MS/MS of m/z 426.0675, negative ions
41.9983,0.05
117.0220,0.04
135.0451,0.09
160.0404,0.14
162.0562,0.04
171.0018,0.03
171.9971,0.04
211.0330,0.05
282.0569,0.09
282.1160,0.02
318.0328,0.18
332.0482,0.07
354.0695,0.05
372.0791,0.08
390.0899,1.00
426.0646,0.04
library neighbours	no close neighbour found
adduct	[M+Cl]-
candidate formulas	C24H13F4N (-0.8 ppm), C20H19ClFNO4 (-1.4 ppm), C10H19F2N5O7S (+2.0 ppm), C13H16ClF2N7O3 (+2.5 ppm); 84 CHNOPSFCl formulas within 5 ppm
formula	C20H19ClFNO4
precursor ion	C20H19Cl2FNO4-
fragments	390.0899 C20H18ClFNO4-; 372.0791 C20H16ClFNO3-; 282.0569 C16H9FNO3-; 160.0404 C9H6NO2-; 135.0451 C8H7O2-
neutral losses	ClH (hydrogen chloride) to 390.0899
diagnostic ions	41.9983 = cyanate
rdbe	11
name	Tonabersat
smiles	CC(=O)c1ccc2c(c1)C(NC(=O)c1ccc(F)c(Cl)c1)C(O)C(C)(C)O2
instrument	Orbitrap ID-X, MSn scans merged into one pseudo-MS2
collision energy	NCE 15/20/40/60 merged
